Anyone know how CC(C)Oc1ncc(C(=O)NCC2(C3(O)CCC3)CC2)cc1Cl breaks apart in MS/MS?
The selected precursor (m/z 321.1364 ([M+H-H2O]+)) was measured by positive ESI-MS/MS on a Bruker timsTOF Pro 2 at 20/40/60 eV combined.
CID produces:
# strong (> 30 %)
155.986 [C6H3ClNO2+]
# medium (5–30 %)
72.984 79.055 [C6H7+] 91.055 [C7H7+] 107.086 [C8H11+] 127.991 [C5H3ClNO+] 198.032 [C9H9ClNO2+] 321.138 [C17H22ClN2O2+]
